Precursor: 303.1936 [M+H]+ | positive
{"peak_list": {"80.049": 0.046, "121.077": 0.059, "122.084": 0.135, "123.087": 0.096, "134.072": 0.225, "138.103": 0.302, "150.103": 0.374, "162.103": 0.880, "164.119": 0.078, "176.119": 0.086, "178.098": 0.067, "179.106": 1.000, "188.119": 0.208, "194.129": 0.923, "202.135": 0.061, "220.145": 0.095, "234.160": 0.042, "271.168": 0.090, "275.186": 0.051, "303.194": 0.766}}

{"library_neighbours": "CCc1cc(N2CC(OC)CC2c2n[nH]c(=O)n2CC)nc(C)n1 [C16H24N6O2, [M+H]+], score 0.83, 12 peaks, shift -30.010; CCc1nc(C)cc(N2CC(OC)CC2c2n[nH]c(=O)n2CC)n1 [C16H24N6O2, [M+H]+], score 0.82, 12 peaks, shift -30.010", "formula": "C15H22N6O", "fragments": "194.129 C10H16N3O+, 162.103 C9H12N3+, 150.103 C8H12N3+", "smiles": "CCc1cc(N2CC(OC)CC2c2nc(C)n[nH]2)nc(C)n1", "instrument": "Bruker timsTOF Pro 2", "collision_energy": "40 eV", "ccs": "175.0"}
